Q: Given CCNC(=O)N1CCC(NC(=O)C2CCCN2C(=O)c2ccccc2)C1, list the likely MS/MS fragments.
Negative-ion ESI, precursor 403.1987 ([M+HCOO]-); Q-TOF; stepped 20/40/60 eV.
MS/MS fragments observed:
mz 111.057 intensity 30 C5H7N2O-, mz 146.061 intensity 26 C9H8NO-, mz 153.104 intensity 39 C8H13N2O-, mz 165.103 intensity 26 C9H13N2O-
mz 174.091 intensity 83, mz 200.071 intensity 51 C12H10NO2-, mz 286.158 intensity 999 C16H20N3O2-, mz 357.194 intensity 664 C19H25N4O3-
Ion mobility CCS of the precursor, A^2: 259.4
